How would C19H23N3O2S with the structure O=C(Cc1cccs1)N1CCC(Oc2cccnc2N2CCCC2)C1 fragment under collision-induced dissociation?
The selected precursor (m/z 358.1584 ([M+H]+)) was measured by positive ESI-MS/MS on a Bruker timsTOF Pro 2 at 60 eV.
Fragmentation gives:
70.0658 5
82.0292 20
94.0292 6
96.0448 6
97.0111 20
111.0560 13
121.0407 4
123.0559 100
135.0561 8
137.0714 3
163.0873 55
165.1029 59
CCS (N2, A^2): 175.7
